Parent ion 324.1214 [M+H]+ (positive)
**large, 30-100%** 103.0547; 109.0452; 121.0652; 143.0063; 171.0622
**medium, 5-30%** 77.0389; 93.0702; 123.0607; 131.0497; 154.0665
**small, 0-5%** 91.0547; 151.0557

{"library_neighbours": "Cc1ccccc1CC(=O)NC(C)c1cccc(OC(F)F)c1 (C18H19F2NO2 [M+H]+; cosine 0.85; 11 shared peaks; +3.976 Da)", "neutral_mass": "323.1133", "candidate_formulas": "C20H18FNS (-0.9 ppm), C17H16F3NO2 (+2.5 ppm), C20H13N5 (-9.2 ppm); 53 CHNOPSFCl formulas within 10 ppm", "formula": "C17H16F3NO2", "smiles": "CC(NC(=O)Cc1cccc(F)c1)c1cccc(OC(F)F)c1", "instrument": "Bruker timsTOF Pro 2", "collision_energy": "40 eV", "ccs": "171.8"}
